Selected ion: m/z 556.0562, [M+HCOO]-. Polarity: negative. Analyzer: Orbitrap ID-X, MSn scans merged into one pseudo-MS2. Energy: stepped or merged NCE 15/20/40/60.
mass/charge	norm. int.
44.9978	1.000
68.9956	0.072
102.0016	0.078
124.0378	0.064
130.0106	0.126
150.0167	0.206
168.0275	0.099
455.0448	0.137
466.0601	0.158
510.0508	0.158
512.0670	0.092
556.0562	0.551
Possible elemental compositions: C13H19F6NO11S (-0.6 ppm), C19H15ClF5N3O6 (+2.0 ppm), C19H18ClF4N3O5S (-2.3 ppm), C22H14ClF4N3O5 (+4.3 ppm); 275 CHNOPSFCl formulas within 5 ppm. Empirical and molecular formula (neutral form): C19H18ClF4N3O5S. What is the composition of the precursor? C20H19ClF4N3O7S-. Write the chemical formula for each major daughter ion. 512.0670 C19H19ClF4N3O5S-; 510.0508 C19H17ClF4N3O5S-; 102.0016 C3H4NOS-; 68.9956 CF3-; 44.9978 CHO2-. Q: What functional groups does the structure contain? ester, amide, methoxy, thioether, benzene ring, pyrimidine, trifluoromethyl. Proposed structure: COC(=O)CCNC(=O)C(C)Sc1cc(-n2c(=O)cc(C(F)(F)F)n(C)c2=O)c(F)cc1Cl. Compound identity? Tiafenacil.
